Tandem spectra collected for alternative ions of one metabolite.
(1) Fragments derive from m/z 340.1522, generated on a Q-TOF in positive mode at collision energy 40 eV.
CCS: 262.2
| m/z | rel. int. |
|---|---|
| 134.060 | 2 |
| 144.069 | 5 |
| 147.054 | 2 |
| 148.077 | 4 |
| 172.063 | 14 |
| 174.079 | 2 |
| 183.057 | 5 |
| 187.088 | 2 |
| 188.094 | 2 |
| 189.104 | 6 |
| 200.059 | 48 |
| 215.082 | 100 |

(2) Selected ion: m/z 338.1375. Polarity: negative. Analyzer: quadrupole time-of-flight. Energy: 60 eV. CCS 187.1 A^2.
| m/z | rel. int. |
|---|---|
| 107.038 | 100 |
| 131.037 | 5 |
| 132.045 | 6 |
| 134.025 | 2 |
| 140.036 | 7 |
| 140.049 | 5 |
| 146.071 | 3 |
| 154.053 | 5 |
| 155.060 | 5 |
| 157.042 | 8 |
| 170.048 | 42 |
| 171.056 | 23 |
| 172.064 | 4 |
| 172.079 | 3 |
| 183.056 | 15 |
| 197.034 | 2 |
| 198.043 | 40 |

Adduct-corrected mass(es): 339.1449 from 340.1522 as [M+H]+, 339.1448 from 338.1375 as [M-H]-.
Give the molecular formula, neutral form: C16H17N7O2
Annotate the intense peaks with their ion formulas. from the [M+H]+ precursor, 215.082 C12H11N2O2+; 189.104 C11H13N2O+; 183.057 C11H7N2O+; 144.069 C9H8N2+
Structure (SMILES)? c1ccc(-n2ncc(C(=O)NC3(c4nnn[nH]4)CC3)c2C)c(OC)c1
